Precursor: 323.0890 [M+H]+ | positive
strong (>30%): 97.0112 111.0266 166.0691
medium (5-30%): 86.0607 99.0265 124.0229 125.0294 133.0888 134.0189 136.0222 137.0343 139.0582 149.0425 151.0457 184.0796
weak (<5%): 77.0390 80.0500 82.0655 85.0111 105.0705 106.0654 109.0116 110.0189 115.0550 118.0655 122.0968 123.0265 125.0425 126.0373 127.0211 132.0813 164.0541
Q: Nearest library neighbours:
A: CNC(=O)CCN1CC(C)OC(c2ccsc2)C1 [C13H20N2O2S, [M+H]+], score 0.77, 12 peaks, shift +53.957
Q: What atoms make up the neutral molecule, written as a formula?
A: C15H18N2O2S2
Q: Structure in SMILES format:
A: CC1CN(C(=O)NCc2ccsc2)CC(c2ccsc2)O1
Q: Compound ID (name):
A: 2-methyl-6-(thiophen-3-yl)-N-[(thiophen-3-yl)methyl]morpholine-4-carboxamide
Q: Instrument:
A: Bruker timsTOF Pro 2
Q: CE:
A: 40 eV
Q: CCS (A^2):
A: 176.8
